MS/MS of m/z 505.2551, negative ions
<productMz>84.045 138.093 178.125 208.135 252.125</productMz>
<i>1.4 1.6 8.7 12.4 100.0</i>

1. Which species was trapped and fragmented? [2M-H]-
2. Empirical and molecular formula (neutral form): C13H19NO4
3. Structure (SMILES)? CC1(C)C(NC(=O)C2CC2C(=O)O)C2CCOC21
4. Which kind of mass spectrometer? Bruker timsTOF Pro 2
5. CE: 40 eV
6. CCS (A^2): 225.6
